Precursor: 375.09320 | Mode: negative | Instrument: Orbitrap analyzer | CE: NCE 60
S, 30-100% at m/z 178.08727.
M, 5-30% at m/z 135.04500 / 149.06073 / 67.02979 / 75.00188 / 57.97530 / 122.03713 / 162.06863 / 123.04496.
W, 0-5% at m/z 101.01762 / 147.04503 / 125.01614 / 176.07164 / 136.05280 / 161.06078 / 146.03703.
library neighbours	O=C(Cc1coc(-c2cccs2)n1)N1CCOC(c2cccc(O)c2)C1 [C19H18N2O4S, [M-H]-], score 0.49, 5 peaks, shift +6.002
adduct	[M-H]-
candidate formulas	C13H22F2O8S (+0.3 ppm), C18H23Cl2FO3 (-0.9 ppm), C20H13F5N2 (+1.6 ppm), C19H21ClN2O2S (-2.0 ppm), C20H16N4O2S (+2.9 ppm); 72 CHNOPSFCl formulas within 5 ppm
formula	C19H21ClN2O2S
fragments	178.08727 C10H12NO2-, 149.06073 C9H9O2-, 147.04503 C9H7O2-, 135.04500 C8H7O2-, 123.04496 C7H7O2-, 101.01762 C3H5N2S-, 75.00188 CH3N2S-, 57.97530 CNS-
class	Benzazepines
smiles	Oc1cc2c(cc1O)CN(C(=S)NCCc1ccc(Cl)cc1)CCC2
name	TO0A0464
